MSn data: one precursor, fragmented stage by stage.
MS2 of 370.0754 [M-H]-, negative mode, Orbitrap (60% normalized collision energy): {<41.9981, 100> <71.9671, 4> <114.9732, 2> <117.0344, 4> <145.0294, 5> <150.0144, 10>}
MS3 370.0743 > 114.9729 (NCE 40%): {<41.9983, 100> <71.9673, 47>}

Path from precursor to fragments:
C19H16NO5S- -(C16H15O3)-> C3HNO2S-
Give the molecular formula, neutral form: C19H17NO5S. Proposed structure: COc1cccc(C(=O)COc2ccc(CC3SC(=O)NC3=O)cc2)c1.
